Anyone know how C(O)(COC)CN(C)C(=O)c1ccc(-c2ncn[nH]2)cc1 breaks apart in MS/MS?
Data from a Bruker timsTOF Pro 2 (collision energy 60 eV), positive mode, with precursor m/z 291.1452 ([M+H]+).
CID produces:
strong (>30%): 90.034 117.045 144.056 [C8H6N3+]
medium (5-30%): 89.039 [C7H5+] 102.034 [C7H4N+] 172.051 [C9H6N3O+]
CCS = 168.9
